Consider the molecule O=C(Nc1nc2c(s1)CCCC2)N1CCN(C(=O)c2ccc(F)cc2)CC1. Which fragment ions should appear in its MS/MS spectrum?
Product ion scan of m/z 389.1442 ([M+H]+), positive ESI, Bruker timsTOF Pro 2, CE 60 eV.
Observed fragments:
{"masses": [181.0438, 123.0245, 153.0123, 95.0291, 138.9968, 79.0543, 183.0404, 126.0374, 120.0446, 113.0421, 154.0325, 77.0387],
 "heights": [100, 48, 23, 16, 10, 7, 7, 4, 3, 3, 3, 3]}
Ion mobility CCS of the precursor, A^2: 192.6
